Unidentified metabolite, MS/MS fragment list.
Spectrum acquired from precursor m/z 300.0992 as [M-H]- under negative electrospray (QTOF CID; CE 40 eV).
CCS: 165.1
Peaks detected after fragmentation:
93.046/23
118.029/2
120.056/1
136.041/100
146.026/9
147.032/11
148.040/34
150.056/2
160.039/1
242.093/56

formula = C15H15N3O4
groups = carboxylic acid, amide, benzene ring, pyrazole
smiles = O(CC(=O)O)c1cccc(C(=O)N2CCc3[nH]ncc3C2)c1
